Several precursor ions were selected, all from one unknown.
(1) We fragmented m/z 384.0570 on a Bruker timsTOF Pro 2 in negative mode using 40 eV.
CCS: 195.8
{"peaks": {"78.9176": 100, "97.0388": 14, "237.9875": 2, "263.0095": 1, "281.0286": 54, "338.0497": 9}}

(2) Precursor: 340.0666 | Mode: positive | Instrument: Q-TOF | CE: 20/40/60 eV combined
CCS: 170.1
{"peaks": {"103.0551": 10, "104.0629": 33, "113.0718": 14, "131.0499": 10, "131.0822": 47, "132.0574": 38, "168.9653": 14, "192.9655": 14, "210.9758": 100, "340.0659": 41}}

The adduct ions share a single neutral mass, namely 339.0588 from 384.0570 as [M+HCOO]-, 339.0593 from 340.0666 as [M+H]+.
Formula	C14H18BrN3O2
Fragments	from the [M+HCOO]- precursor, 338.0497 C14H17BrN3O2-, 281.0286 C12H14BrN2O-, 97.0388 C4H5N2O-, 78.9176 Br-
Smiles	CCc1ccc(Br)cc1C(=O)N1CC(NC(=O)NC)C1
Name	1-[1-(5-bromo-2-ethylbenzoyl)azetidin-3-yl]-3-methylurea
